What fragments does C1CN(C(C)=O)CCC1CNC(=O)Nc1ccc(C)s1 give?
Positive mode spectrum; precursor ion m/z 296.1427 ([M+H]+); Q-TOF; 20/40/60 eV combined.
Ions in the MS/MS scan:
mz,intensity
70.066,2
80.050,33
81.058,45
97.011,4
98.097,40
99.014,6
112.022,2
114.038,100
140.017,23
140.108,8
141.103,36
157.135,27
183.114,59
296.144,18
